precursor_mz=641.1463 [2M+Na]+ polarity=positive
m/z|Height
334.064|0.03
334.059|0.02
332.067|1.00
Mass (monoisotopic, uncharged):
309.0783
Formula:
C13H15N3O4S
Which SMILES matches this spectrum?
Cc1cc(NS(=O)(=O)c2ccc(CC(=O)O)cc2)nn1C
Exam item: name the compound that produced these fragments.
2-{4-[(1,5-dimethyl-1H-pyrazol-3-yl)sulfamoyl]phenyl}acetic acid
MS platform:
Bruker timsTOF Pro 2
Energy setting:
40 eV
CCS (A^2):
240.3
